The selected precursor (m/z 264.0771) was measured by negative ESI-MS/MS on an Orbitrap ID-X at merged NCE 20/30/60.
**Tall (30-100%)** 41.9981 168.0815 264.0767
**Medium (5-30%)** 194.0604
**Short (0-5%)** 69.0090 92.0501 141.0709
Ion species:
[M-H]-
State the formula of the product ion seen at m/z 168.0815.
C12H10N-
Assigned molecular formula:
C15H11N3O2
Assigned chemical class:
Biphenyls and derivatives
Functional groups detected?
amide, nitrile, benzene ring
Report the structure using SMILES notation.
N#CC(=NO)C(=O)Nc1ccc(-c2ccccc2)cc1
What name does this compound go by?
DHODH-IN-11
